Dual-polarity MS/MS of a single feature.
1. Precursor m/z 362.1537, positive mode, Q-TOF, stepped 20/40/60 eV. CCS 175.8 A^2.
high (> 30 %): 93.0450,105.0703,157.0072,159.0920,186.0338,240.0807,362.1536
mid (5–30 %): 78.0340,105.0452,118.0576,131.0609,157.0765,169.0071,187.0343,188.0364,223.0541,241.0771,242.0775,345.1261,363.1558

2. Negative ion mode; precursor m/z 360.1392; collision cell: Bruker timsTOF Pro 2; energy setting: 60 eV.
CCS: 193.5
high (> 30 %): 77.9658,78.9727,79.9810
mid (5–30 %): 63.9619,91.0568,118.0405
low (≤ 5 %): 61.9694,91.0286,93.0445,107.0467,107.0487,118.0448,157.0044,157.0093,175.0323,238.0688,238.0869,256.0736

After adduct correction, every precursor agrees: 361.1464 from 362.1537 as [M+H]+, 361.1465 from 360.1392 as [M-H]-.
Top-ranked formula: C18H23N3O3S
Fragment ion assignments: from the [M+H]+ precursor, 159.0920 C10H11N2+, 157.0072 C5H5N2O2S+, 105.0703 C8H9+, 93.0450 C5H5N2+, 78.0340 C5H4N+
Propose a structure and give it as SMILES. NS(=O)(=O)c1cccnc1N1CCC(OCCc2ccccc2)CC1
